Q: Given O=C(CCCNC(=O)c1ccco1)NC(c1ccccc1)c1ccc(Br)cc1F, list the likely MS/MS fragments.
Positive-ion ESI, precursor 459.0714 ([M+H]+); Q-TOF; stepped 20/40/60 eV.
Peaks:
strong (>30%): 262.987 [C13H9BrF+] 184.069 [C13H9F+] 183.061 [C13H8F+]
medium (5-30%): 95.013
weak (<5%): 459.072 [C22H21BrFN2O3+] 180.066 [C9H10NO3+]
